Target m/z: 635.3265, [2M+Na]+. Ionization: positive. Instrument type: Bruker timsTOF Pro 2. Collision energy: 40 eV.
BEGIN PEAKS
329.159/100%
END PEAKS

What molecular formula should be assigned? C15H22N4O3. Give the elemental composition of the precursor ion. C30H44N8NaO6+.
